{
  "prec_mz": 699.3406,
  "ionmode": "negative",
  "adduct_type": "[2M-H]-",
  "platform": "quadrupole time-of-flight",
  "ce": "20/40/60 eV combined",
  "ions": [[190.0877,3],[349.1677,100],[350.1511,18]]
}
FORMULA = C20H22N4O2
SMILES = CC(C)(C)c1ccc(O)c(NC(=O)c2cccc(Cn3cncn3)c2)c1
